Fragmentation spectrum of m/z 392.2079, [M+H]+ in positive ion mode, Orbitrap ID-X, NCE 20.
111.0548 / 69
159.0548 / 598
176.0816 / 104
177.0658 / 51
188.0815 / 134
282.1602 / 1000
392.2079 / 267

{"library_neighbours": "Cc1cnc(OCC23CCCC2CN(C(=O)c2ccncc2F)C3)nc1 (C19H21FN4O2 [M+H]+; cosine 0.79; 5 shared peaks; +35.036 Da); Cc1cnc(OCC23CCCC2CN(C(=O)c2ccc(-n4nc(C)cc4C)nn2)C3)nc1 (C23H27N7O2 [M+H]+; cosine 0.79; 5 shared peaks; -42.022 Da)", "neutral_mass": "391.2008", "formula": "C22H25N5O2", "fragments": "282.1602 C17H20N3O+, 188.0815 C10H10N3O+, 176.0816 C9H10N3O+, 159.0548 C9H7N2O+, 111.0548 C5H7N2O+", "rdbe": "13", "name": "3-(3a-{[(5-methylpyrimidin-2-yl)oxy]methyl}-octahydrocyclopenta[c]pyrrole-2-carbonyl)-1-methyl-1H-indazole", "smiles": "Cc1cnc(OCC23CCCC2CN(C(=O)c2nn(C)c4ccccc24)C3)nc1"}
